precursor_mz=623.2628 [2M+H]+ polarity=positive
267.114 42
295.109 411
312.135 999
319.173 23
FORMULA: C17H17N3O3
RDBE: 11
GROUPS: amide, benzene ring, pyridine
SMILES: Cc1cc(C(=O)N2Cc3ccccc3CC2C(N)=O)cc(=O)[nH]1
INSTRUMENT: Bruker timsTOF Pro 2
COLLISION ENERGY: 20 eV
CCS: 246.9
